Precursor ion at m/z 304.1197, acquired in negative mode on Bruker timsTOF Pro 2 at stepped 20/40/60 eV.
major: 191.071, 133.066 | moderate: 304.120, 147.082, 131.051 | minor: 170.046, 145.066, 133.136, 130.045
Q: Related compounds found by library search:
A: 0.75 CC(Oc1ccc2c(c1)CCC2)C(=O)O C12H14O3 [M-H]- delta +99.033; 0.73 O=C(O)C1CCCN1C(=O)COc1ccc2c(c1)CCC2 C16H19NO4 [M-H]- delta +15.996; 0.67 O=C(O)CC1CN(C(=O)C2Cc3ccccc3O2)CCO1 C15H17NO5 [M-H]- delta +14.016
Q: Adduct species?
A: [M-H]-
Q: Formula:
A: C16H19NO5
Q: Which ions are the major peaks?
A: 191.071 C11H11O3-, 147.082 C10H11O-, 133.066 C9H9O-, 131.051 C9H7O-, 130.045 C9H6O-
Q: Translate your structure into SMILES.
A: O=C(O)C1COCCN1C(=O)COc1ccc2c(c1)CCC2
Q: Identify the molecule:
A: 4-[2-(2,3-dihydro-1H-inden-5-yloxy)acetyl]morpholine-3-carboxylic acid
